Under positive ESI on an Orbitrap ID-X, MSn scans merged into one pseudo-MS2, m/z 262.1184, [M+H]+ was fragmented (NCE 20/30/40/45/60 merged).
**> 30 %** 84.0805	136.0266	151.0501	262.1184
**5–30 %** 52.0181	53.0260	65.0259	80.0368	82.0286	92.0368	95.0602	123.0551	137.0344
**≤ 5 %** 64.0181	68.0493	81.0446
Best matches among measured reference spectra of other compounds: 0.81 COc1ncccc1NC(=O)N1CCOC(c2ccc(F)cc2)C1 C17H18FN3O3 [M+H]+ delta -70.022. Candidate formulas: C13H15N3O3 (-0.8 ppm), C8H15F4N3O2 (+4.2 ppm), C8H18F3N3OS (-4.4 ppm); 8 CHNOPSFCl formulas within 5 ppm. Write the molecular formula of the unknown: C13H15N3O3. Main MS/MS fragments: 151.0501 C7H7N2O2+; 136.0266 C6H4N2O2+; 84.0805 C5H10N+. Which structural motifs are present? imide; methoxy; urea; pyridine; pyrrolidine. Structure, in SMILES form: COc1ncccc1N1C(=O)N2CCCC2(C)C1=O.
